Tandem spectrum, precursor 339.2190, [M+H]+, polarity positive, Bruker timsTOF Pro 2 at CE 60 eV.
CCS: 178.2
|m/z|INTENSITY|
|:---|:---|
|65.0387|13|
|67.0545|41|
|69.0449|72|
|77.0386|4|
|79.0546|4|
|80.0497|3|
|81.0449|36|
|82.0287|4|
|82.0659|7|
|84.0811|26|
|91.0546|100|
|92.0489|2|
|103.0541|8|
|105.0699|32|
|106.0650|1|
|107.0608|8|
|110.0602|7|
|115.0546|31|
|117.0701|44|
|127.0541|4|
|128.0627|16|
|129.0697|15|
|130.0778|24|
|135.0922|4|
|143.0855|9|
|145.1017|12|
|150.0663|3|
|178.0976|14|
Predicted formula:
C20H26N4O
Which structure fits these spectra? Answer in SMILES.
O=C(NCC1(Cc2ccccc2)CC1)N1CCC(n2cccn2)CC1
